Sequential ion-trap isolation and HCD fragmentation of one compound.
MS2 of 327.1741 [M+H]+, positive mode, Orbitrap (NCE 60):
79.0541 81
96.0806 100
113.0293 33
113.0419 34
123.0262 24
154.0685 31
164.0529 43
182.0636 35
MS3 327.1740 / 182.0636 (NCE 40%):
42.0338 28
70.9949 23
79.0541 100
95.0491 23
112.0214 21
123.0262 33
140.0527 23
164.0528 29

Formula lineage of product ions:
C16H27N2O3S+, minus C7H15NO2 gives C9H12NOS+
1. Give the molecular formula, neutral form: C16H26N2O3S
2. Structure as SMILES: COCC1(O)CCN(C(=O)c2sc(C)nc2CC(C)C)CC1
